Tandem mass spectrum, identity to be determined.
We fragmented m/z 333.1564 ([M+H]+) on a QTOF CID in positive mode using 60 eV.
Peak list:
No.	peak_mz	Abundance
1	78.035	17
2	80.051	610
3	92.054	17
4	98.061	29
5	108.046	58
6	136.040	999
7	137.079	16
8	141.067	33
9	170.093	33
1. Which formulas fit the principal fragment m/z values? 136.040 C7H6NO2+; 108.046 C6H6NO+; 80.051 C5H6N+
2. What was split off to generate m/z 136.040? C9H15N3O2
3. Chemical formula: C16H20N4O4
4. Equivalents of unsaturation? 9
5. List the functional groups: amide, imide, urea, pyridine, piperidine
6. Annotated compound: 7-(2-ethoxy-4-methylpyridine-3-carbonyl)-1,3,7-triazaspiro[4.5]decane-2,4-dione
7. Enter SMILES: CCOc1nccc(C)c1C(=O)N1CCCC2(C1)NC(=O)NC2=O
